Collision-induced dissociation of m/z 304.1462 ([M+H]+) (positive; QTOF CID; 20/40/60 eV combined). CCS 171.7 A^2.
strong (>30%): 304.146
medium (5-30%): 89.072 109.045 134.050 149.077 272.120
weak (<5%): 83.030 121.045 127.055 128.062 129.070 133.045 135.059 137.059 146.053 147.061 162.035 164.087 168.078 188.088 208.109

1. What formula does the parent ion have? C16H19FN3O2+
2. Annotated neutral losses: CH4O (methanol) to 272.120
3. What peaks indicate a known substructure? 109.045 = fluorobenzyl
4. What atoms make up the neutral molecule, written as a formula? C16H18FN3O2
5. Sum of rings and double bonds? 9
6. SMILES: c1(C2CCCN2c2cc(O)nc(COC)n2)ccc(F)cc1
